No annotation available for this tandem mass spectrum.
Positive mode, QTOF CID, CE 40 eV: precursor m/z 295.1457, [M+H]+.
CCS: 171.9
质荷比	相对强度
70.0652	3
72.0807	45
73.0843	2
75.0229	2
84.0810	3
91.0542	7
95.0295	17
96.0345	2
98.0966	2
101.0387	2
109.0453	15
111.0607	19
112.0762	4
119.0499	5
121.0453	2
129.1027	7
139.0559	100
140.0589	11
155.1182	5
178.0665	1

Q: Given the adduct [M+H]+, what is the neutral mass? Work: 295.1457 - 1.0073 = 294.1384 Da.
10 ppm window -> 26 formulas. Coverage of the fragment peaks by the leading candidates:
C8H19FN8OS -0.8 ppm, 89%
C15H19FN2O3 +1.5 ppm, 98%
C9H20FN6O2P +5.0 ppm, 94%
C8H16F2N8O2 +6.8 ppm, 94%
C13H18F4N2O +9.9 ppm, 89%
Best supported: C15H19FN2O3, mass error +1.5 ppm, RDBE 7.
Top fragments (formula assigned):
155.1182 C8H15N2O+, loss of C7H5FO2
139.0559 C8H8FO+, loss of C7H12N2O2
129.1027 C6H13N2O+, loss of C9H7FO2
112.0762 C6H10NO+, loss of C9H10FNO2
111.0607 C7H8F+, loss of C8H12N2O3
109.0453 C7H6F+, loss of C8H14N2O3; fluorobenzyl
95.0295 C6H4F+, loss of C9H16N2O3
91.0542 C7H7+, loss of C8H13FN2O3
72.0807 C4H10N+, loss of C11H10FNO3
Annotation: CC(Oc1cccc(F)c1)C(=O)NCC(=O)N1CCCC1, C15H19FN2O3
